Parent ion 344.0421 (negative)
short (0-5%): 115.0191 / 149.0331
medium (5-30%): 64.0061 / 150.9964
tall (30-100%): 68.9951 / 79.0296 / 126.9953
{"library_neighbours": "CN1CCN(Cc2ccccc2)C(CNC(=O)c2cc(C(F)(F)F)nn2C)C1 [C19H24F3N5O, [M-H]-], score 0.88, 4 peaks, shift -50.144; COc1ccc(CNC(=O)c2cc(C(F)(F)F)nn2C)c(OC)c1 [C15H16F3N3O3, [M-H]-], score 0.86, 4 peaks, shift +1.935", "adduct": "[M-H]-", "formula": "C14H11ClF3N3O2", "fragments": "149.0331 C5H4F3N2-, 79.0296 C4H3N2-, 68.9951 CF3-", "smiles": "Cn1nc(C(F)(F)F)cc1C(=O)NC1COc2c(Cl)cccc21", "instrument": "Bruker timsTOF Pro 2", "collision_energy": "60 eV", "ccs": "184.9"}
